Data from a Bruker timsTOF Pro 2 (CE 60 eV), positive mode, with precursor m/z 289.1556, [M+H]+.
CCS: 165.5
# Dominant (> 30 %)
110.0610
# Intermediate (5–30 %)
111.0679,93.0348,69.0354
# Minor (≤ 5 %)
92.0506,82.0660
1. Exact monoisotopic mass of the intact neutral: 288.1474
2. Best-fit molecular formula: C16H20N2O3
3. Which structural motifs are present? amide; benzene ring
4. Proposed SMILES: Cc1nc(COc2cccc(NC(=O)C(C)C)c2)oc1C
5. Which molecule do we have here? N-{3-[(4,5-dimethyl-1,3-oxazol-2-yl)methoxy]phenyl}-2-methylpropanamide
